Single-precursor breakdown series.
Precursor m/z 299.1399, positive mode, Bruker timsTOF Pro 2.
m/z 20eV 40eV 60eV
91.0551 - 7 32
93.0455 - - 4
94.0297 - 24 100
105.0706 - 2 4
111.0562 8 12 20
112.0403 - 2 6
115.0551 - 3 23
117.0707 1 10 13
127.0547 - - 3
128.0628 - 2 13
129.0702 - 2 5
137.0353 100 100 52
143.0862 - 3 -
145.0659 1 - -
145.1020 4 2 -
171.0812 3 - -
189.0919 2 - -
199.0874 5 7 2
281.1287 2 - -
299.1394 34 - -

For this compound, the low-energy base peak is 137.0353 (C6H5N2O2+) and the high-energy base peak is 94.0297 (C5H4NO+).
Adduct: [M+H]+
Formula: C17H18N2O3
Smiles: O=C(Nc1ncccc1O)C1CCCOC1c1ccccc1
